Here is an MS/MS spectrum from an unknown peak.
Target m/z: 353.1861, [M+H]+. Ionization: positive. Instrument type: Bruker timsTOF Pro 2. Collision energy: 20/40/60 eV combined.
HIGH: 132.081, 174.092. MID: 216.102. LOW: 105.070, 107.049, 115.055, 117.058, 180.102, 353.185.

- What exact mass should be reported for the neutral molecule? 352.1787
- Molecular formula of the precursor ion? C21H25N2O3+
- Note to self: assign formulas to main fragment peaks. 216.102 C13H14NO2+; 180.102 C10H14NO2+; 174.092 C11H12NO+; 132.081 C9H10N+; 105.070 C8H9+
- Fragment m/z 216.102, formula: C13H14NO2+
- Precursor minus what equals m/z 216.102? C8H11NO
- Which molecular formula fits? C21H24N2O3
- Ring/double-bond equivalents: 11
- Predicted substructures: amide, phenol, benzene ring
- Any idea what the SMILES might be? CC(=O)N1CCc2ccccc2C1CC(=O)N(C)Cc1cccc(O)c1
